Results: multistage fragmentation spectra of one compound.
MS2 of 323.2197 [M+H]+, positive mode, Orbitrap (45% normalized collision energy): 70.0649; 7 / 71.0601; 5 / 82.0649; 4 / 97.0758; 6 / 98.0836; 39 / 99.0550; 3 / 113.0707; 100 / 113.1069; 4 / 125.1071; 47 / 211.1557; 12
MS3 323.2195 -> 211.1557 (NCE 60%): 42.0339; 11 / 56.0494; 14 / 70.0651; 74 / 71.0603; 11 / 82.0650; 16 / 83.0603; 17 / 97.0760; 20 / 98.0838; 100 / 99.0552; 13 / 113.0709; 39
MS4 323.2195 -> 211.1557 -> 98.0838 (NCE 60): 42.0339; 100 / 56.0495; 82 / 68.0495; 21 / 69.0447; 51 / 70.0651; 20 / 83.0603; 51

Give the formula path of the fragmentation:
C15H27N6O2+ -(C5H8N2O)-> C10H19N4O+ -(C5H9N2O)-> C5H10N2+
Q: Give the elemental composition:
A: C15H26N6O2
Q: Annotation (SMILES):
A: CC(C)c1nc(CN2CCN(CCN3CCNC3=O)CC2)no1
